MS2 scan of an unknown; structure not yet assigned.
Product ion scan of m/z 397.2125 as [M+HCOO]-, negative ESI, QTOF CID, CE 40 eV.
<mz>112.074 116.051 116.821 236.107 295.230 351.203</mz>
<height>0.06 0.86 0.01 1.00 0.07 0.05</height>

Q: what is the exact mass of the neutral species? 352.2151
Give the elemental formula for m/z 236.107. C16H14NO-
Molecular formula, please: C22H28N2O2
Rings/DBs: 10
Structural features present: alcohol, urea, benzene ring, piperidine
Molecular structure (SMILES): Cc1cccc(C(NC(=O)N2CCCC(CO)C2)c2cccc(C)c2)c1
